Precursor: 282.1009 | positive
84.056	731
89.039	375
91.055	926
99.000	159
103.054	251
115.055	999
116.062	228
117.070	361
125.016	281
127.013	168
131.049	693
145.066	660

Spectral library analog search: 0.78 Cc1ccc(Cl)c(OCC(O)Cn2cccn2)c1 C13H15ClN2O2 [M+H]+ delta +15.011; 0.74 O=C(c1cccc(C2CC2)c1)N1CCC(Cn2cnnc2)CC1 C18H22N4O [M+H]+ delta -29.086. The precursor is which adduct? [M+H]+. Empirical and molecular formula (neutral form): C13H16ClN3O2. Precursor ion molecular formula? C13H17ClN3O2+. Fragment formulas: 145.066 C10H9O+; 131.049 C9H7O+; 125.016 C7H6Cl+; 117.070 C9H9+; 115.055 C9H7+; 91.055 C7H7+; 89.039 C7H5+; 84.056 C3H6N3+. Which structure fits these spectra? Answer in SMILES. Cc1ccc(Cl)c(OCC(O)Cn2cc(C)nn2)c1. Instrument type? Bruker timsTOF Pro 2. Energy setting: 60 eV. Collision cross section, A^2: 160.6.
